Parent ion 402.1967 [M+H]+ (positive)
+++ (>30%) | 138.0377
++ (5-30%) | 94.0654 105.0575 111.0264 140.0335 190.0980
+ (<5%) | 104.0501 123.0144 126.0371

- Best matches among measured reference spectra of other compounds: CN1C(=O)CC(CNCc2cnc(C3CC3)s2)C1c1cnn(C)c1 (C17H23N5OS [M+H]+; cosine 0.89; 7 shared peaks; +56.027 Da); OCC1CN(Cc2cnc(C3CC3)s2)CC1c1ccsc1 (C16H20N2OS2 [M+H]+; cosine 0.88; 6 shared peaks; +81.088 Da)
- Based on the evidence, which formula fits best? C20H27N5O2S
- Which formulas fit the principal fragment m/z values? 190.0980 C10H12N3O+, 138.0377 C7H8NS+, 123.0144 C6H5NS+, 105.0575 C7H7N+
- Write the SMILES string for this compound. O=C(c1cnn2c1CC(CNCc1cnc(C3CC3)s1)CC2)N1CCOCC1
- Which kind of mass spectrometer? Bruker timsTOF Pro 2
- CE: 40 eV
- Collision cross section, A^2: 192.1
